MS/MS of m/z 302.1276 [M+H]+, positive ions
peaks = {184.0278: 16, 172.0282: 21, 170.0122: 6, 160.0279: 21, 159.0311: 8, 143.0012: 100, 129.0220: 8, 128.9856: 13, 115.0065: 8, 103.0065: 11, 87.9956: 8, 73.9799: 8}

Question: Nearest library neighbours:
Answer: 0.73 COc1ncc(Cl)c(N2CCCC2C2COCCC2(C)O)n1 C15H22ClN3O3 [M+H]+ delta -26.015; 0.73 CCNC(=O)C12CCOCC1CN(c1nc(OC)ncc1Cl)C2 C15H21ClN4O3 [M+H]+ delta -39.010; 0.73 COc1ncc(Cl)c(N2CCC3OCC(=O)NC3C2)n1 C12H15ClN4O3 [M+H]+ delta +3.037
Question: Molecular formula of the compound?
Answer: C13H20ClN3O3
Question: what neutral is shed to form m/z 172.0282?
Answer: C7H14O2
Question: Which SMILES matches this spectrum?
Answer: c1(N2CC(COC)OC(C)(C)C2)nc(OC)ncc1Cl
Question: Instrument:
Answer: Bruker timsTOF Pro 2
Question: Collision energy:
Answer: 60 eV
Question: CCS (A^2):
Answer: 167.1
